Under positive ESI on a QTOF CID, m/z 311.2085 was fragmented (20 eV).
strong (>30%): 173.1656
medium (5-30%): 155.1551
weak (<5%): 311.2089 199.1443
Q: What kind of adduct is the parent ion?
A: [M+H]+
Q: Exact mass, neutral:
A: 310.2005
Q: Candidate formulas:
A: C15H26N4O3 (+2.4 ppm), C14H31ClN2O3 (-3.5 ppm), C12H30N4O3S (-8.5 ppm); 13 CHNOPSFCl formulas within 10 ppm
Q: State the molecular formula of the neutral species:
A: C15H26N4O3
Q: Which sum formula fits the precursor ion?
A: C15H27N4O3+
Q: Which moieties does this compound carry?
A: alcohol; tertiary amine; urea; piperazine
Q: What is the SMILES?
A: Cc1cc(CNC(=O)N2CCN(CC(C)(C)O)CC2C)on1
